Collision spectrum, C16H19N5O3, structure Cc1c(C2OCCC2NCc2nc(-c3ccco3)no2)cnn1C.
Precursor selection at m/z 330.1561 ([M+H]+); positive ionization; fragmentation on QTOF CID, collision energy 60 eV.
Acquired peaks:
94.066 (4, C6H8N+), 97.077 (7, C5H9N2+), 109.077 (100, C6H9N2+), 121.077 (4, C7H9N2+), 123.092 (12, C7H11N2+), 132.069 (4, C8H8N2+), 133.075 (7, C8H9N2+), 135.093 (5, C8H11N2+), 147.092 (6, C9H11N2+), 148.088 (16, C8H10N3+), 160.088 (5, C9H10N3+)
Collision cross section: 168.9
